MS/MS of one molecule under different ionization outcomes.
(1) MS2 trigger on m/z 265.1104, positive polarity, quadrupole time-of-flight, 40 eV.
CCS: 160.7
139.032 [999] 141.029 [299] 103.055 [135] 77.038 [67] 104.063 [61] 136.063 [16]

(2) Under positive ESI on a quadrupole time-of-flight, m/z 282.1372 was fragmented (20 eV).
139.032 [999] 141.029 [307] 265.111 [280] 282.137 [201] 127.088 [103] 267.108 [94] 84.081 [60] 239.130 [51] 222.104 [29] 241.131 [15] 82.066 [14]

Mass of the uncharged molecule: 281.1297 from 265.1104 as [M+H-NH3]+, 281.1299 from 282.1372 as [M+H]+.
FORMULA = C14H20ClN3O
FRAGMENTS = from the [M+H-NH3]+ precursor, 139.032 C8H8Cl+; 104.063 C8H8+; 103.055 C8H7+; 77.038 C6H5+
SMILES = Cc1cc(CNC2CCN(C(N)=O)CC2)ccc1Cl
NAME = 4-{[(4-chloro-3-methylphenyl)methyl]amino}piperidine-1-carboxamide
